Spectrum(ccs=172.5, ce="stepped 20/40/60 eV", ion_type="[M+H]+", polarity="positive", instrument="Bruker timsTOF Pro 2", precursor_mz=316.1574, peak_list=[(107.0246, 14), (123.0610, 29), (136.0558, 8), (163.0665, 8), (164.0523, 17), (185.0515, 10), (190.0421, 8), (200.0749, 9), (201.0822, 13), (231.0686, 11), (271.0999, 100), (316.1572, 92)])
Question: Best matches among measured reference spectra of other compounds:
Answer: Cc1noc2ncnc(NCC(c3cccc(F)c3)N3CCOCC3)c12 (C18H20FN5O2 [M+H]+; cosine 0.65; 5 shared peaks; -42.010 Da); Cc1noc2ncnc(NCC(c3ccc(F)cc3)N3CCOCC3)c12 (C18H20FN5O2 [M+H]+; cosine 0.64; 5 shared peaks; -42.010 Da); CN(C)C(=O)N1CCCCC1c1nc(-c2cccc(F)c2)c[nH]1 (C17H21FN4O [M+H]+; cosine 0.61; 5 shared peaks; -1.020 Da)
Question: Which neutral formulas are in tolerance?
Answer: C16H18FN5O (+1.9 ppm), C8H22FN7O3S (+3.9 ppm), C15H22FNO5 (+6.1 ppm), C11H27ClN3O3P (+7.2 ppm); 34 CHNOPSFCl formulas within 10 ppm
Question: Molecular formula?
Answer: C16H18FN5O
Question: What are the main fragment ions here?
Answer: 271.0999 C14H12FN4O+, 163.0665 C9H8FN2+, 136.0558 C8H7FN+, 123.0610 C8H8F+
Question: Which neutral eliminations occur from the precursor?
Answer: C2H7N (dimethylamine or ethylamine) to 271.0999
Question: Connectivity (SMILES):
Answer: Cc1noc2ncnc(NCc3ccc(F)c(CN(C)C)c3)c12
